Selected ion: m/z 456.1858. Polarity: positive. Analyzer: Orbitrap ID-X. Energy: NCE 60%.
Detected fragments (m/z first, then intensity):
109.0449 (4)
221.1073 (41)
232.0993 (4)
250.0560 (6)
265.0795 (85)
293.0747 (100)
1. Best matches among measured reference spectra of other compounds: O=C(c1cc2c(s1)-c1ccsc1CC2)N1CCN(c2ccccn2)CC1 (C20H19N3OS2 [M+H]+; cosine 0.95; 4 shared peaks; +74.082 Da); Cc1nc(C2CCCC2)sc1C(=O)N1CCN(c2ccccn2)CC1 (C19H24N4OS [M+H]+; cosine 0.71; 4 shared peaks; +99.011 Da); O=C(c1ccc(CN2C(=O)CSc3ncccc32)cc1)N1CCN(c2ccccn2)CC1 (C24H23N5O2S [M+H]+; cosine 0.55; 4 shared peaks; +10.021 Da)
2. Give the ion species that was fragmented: [M+H]+
3. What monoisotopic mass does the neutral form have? 455.1780
4. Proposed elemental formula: C26H25N5OS
5. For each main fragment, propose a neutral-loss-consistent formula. 293.0747 C17H13N2OS+; 265.0795 C16H13N2S+; 250.0560 C15H10N2S+
6. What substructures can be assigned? amide, benzene ring, pyridine, piperazine, thiophene, pyrazole
7. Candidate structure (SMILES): Cc1nn(-c2ccccc2)c2c1-c1sc(C(=O)N3CCN(c4ccccn4)CC3)cc1CC2
8. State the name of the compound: 1-{8-METHYL-6-PHENYL-4H,5H,6H-THIENO[2,3-E]INDAZOLE-2-CARBONYL}-4-(PYRIDIN-2-YL)PIPERAZINE
